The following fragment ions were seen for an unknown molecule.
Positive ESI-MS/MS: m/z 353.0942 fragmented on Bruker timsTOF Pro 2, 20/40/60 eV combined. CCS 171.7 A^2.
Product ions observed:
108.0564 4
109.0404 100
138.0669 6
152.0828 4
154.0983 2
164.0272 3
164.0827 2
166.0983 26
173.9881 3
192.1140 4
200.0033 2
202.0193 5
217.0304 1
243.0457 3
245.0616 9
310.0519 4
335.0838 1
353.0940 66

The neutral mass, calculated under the [M+H]+ assumption, is 353.0942 - 1.0073 = 352.0869 Da.
Taking C16H18Cl2N4O from the 124 candidates at 10 ppm (+3.3 ppm error, RDBE 9).
Can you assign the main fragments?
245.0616 C11H15Cl2N2+, loss of C5H4N2O
202.0193 C9H10Cl2N+, loss of C7H9N3O
166.0983 C8H12N3O+, loss of C8H7Cl2N
138.0669 C6H8N3O+, loss of C10H11Cl2N
109.0404 C5H5N2O+, loss of C11H14Cl2N2
Matched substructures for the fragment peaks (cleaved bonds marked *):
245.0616 *N1CCCN(c2ccc(Cl)c(Cl)c2)CC1
109.0404 *C(=O)c1cc(C)[nH]n1
Compound: 1-(3,4-dichlorophenyl)-4-(3-methyl-1H-pyrazole-5-carbonyl)-1,4-diazepane. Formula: C16H18Cl2N4O. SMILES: Cc1cc(C(=O)N2CCCN(c3ccc(Cl)c(Cl)c3)CC2)n[nH]1.
